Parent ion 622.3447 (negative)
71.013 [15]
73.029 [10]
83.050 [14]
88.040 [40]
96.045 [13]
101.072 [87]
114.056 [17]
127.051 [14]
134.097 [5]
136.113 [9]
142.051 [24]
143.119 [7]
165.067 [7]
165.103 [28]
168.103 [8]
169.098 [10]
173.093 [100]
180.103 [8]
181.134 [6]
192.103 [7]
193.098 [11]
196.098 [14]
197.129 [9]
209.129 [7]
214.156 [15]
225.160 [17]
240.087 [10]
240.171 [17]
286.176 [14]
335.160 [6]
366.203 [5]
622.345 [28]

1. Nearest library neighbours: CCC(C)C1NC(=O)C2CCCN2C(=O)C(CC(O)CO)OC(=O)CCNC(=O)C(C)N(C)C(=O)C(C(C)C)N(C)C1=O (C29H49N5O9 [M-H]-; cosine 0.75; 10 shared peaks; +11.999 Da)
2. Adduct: [M-H]-
3. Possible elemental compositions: C22H52F2N9O5PS (+0.3 ppm), C30H49N5O9 (-1.7 ppm), C29H57Cl2F2NO6 (-1.8 ppm), C31H50F5N3O2S (-3.9 ppm); 169 CHNOPSFCl formulas within 5 ppm
4. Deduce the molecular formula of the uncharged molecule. C30H49N5O9
5. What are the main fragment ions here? 73.029 C3H5O2-, 71.013 C3H3O2-
6. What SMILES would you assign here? CCC(C)C1NC(=O)C2CCCN2C(=O)C(CC(C)C(=O)O)OC(=O)CCNC(=O)C(C)N(C)C(=O)C(C(C)C)N(C)C1=O
7. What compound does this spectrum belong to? Destruxin D
8. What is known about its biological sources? Metarhizium anisopliae
9. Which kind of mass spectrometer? Orbitrap ID-X
10. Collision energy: NCE 20/45/60 merged
